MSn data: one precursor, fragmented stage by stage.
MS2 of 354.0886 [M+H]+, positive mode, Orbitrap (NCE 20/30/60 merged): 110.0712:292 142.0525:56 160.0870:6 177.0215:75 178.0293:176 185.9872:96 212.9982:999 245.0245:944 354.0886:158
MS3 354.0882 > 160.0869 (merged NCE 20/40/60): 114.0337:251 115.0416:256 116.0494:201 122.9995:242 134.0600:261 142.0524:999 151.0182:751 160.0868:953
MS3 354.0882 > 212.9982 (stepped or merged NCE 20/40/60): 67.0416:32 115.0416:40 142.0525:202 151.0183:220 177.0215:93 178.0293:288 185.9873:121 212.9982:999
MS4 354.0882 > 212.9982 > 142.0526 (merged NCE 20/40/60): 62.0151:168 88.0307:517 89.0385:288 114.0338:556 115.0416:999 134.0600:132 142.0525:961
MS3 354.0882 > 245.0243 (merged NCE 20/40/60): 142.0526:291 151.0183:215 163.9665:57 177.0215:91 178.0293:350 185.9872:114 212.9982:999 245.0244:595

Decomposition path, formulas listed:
C15H18Cl2N5O+ -(C6H8Cl2N2O)-> C9H10N3+
C15H18Cl2N5O+ -(C6H11N3O)-> C9H7Cl2N2+ -(Cl2H)-> C9H6N2+
C15H18Cl2N5O+ -(C5H7N3)-> C10H11Cl2N2O+
FORMULA: C15H17Cl2N5O
SMILES: COC1CC(c2nnc3n2CCC3)N(c2ncc(Cl)cc2Cl)C1
NAME: 3,5-dichloro-2-[(2S,4R)-4-methoxy-2-{5H,6H,7H-pyrrolo[2,1-c][1,2,4]triazol-3-yl}pyrrolidin-1-yl]pyridine
